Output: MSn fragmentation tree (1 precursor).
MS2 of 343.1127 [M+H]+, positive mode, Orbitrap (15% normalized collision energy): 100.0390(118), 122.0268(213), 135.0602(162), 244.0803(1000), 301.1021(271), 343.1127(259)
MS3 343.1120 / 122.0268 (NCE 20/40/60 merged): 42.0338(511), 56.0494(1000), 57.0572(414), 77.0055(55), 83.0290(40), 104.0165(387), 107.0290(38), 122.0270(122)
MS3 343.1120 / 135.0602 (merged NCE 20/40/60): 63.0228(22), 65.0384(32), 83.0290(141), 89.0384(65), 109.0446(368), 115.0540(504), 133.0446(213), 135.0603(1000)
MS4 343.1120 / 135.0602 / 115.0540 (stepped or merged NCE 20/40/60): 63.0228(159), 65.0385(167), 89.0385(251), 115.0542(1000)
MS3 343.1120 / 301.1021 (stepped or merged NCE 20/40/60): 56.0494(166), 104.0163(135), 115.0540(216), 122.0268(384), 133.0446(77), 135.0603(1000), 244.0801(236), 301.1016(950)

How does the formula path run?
C15H20FN2O4S+, minus C12H12FNO2 gives C3H8NO2S+
C15H20FN2O4S+, minus C6H12N2O4S gives C9H8F+, minus FH gives C9H7+
C15H20FN2O4S+, minus C2H2O gives C13H18FN2O3S+
{"formula": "C15H19FN2O4S", "smiles": "CC(=O)NCC(=O)N1CCC(c2ccccc2F)S(=O)(=O)CC1"}
